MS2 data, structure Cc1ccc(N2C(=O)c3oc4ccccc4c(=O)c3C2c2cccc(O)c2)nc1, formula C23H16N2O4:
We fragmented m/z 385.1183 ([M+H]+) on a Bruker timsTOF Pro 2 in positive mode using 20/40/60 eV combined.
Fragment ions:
- 92.0500 / 106
- 135.0560 / 125
- 237.1033 / 82
- 251.0713 / 67
- 263.0827 / 196
- 291.0776 / 86
- 357.1249 / 100
- 385.1206 / 1000
